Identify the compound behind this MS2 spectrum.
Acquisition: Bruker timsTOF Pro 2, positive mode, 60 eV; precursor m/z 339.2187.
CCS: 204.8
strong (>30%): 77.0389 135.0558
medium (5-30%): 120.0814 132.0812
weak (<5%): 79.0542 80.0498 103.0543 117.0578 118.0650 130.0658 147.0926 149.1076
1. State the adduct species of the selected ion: [M+H]+
2. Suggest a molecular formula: C20H26N4O
3. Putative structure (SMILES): CC(C)(C)n1nc(C(=O)Nc2ccc3c(c2)CNCC3)cc1C1CC1
